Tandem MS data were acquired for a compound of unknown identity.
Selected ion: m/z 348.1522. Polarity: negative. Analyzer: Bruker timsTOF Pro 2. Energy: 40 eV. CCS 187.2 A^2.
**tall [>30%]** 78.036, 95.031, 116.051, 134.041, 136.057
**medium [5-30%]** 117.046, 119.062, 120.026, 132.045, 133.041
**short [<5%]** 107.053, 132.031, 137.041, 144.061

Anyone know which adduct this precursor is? [M-H]-
Molecular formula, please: C21H20FN3O
What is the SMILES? c1cccc(NC(=O)N(C)C(c2ccc(F)cc2)c2cccnc2)c1C
